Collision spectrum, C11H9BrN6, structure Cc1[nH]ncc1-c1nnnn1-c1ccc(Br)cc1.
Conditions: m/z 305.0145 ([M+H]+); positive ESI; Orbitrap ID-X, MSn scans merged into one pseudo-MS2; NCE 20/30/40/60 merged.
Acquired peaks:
over 30%: 198.090; 261.997; 157.063
5 to 30%: 156.055; 103.042; 182.955; 169.076; 305.015 [C11H10BrN6+]; 65.038; 76.031 [C6H4+]; 172.960; 197.082
